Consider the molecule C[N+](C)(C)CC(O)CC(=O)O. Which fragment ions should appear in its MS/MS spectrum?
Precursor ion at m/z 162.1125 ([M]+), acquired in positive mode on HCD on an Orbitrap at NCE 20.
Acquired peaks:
m/z 43.0177 = 0.023; 60.0805 = 0.228; 85.0281 = 0.052; 102.0911 = 0.063; 103.0387 = 0.261; 162.1125 = 1.000
